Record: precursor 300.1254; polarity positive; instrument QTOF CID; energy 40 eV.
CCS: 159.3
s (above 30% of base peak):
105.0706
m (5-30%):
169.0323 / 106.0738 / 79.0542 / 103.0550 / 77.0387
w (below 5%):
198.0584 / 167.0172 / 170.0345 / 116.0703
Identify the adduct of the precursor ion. [M+H]+
Molecular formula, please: C14H21NO4S
Propose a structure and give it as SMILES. CCc1ccccc1S(=O)(=O)N(CCC(=O)O)C(C)C
